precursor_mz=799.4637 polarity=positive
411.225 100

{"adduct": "[2M+Na]+", "neutral_mass": "388.2362", "formula": "C22H32N2O4", "instrument": "Bruker timsTOF Pro 2", "collision_energy": "20/40/60 eV combined", "ccs": "277.9"}
